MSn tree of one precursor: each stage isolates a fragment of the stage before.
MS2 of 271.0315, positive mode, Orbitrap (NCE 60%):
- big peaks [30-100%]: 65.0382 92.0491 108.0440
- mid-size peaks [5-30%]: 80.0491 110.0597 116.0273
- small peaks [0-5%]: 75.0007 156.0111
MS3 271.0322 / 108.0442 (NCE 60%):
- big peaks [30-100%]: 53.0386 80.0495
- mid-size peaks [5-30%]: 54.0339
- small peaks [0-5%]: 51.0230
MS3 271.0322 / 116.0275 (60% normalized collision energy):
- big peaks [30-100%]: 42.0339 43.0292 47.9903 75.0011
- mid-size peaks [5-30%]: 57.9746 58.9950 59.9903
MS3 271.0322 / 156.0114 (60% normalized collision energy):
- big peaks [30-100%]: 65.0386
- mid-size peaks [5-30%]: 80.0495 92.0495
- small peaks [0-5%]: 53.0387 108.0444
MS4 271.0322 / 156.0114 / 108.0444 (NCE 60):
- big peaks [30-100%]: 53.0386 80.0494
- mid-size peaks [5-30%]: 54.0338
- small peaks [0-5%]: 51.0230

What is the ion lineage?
C9H11N4O2S2+, minus C6H5NO2S gives C3H6N3S+
C9H11N4O2S2+, minus C3H5N3S gives C6H6NO2S+, minus OS gives C6H6NO+
Q: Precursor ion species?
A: [M+H]+
Q: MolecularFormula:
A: C9H10N4O2S2
Q: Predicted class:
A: Benzenesulfonamides
Q: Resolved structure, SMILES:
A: Cc1nnc(NS(=O)(=O)c2ccc(N)cc2)s1
Q: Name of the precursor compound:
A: sulfamethizole
